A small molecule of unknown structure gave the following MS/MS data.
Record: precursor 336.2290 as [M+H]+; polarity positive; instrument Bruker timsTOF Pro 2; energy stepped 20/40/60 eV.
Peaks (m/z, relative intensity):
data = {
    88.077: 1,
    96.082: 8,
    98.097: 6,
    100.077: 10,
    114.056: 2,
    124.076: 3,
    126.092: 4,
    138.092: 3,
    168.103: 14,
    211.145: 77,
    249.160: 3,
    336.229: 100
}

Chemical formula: C18H29N3O3. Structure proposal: O1CCN(C(=O)C2CCCN(Cc3ncc(C(C)(C)C)o3)C2)CC1. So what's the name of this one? 4-{1-[(5-tert-butyl-1,3-oxazol-2-yl)methyl]piperidine-3-carbonyl}morpholine.
